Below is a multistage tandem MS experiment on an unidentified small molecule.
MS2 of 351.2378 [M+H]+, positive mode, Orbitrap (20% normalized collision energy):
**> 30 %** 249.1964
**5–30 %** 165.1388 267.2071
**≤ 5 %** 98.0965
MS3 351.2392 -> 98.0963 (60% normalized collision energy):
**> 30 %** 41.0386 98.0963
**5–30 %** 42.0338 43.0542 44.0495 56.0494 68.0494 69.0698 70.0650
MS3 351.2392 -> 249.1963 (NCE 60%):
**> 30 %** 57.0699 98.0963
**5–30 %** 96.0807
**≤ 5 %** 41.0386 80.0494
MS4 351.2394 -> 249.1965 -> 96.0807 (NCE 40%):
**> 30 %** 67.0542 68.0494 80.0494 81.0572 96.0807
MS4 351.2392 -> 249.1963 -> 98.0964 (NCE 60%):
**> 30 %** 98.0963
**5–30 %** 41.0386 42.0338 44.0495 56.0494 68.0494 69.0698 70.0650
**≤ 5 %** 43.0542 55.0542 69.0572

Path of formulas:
C18H31N4O3+ -(C12H19N3O3)-> C6H12N+
C18H31N4O3+ -(C3H6N2O2)-> C15H25N2O+ -(C9H15NO)-> C6H10N+
C18H31N4O3+ -(C3H6N2O2)-> C15H25N2O+ -(C9H13NO)-> C6H12N+
So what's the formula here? C18H30N4O3. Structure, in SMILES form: Cc1noc(C2CC(O)CN2CC2CCN(C(=O)CC(C)C)CC2)n1.
